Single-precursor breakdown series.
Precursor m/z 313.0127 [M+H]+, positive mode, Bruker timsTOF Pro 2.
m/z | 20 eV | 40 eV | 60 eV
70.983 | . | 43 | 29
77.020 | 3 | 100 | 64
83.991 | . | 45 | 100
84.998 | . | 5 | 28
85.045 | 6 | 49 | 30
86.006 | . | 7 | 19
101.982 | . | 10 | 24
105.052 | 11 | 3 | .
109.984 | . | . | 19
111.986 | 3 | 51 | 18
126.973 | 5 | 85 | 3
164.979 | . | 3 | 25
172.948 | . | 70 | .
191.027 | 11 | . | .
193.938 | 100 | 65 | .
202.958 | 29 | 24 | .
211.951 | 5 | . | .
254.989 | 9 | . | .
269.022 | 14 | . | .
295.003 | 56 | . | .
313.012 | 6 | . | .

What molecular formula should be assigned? C9H10F2N2O4S2
Can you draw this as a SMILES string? C(CC1CC1(F)F)NS(=O)(=O)c1scnc1C(=O)O
